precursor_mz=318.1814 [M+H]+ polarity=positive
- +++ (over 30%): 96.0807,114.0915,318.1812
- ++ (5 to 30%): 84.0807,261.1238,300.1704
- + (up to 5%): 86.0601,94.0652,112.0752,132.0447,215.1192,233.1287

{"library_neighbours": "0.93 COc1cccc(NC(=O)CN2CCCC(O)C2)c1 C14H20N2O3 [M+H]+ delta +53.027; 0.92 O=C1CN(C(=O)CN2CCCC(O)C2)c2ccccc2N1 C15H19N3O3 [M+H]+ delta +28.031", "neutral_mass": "317.1739", "formula": "C17H23N3O3", "fragments": "300.1704 C17H22N3O2+, 114.0915 C6H12NO+, 96.0807 C6H10N+", "diagnostic_ions": "84.0807 = tetrahydropyridinium (piperidine type)", "groups": "amide; alcohol; tertiary amine; benzene ring; piperidine", "smiles": "O=C(CN1CCCC(O)C1)Nc1cccc(C(=O)NC2CC2)c1", "instrument": "Bruker timsTOF Pro 2", "collision_energy": "20/40/60 eV combined", "ccs": "176.9"}
